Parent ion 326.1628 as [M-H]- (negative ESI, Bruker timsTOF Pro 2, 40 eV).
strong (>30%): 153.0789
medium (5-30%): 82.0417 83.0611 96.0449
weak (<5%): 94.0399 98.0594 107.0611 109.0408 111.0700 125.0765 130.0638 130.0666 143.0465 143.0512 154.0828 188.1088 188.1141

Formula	C17H21N5O2
Precursor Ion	C17H20N5O2-
Smiles	CC(=O)N1CCc2ccccc2C1CC(=O)NCc1cnnn1C
